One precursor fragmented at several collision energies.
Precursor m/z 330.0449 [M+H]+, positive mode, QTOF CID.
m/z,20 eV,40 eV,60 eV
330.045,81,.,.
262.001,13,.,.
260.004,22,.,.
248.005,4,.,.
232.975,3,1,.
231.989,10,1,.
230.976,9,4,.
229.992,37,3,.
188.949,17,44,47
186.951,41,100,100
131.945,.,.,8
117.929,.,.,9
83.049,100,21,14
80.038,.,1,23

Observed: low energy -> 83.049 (C5H7O+) base peak; high energy -> 186.951 (C5H4BrN2O+) base peak.
FORMULA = C12H16BrN3O3
SMILES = Cn1cc(Br)c(C(=O)N2CCOC3(CCOC3)C2)n1
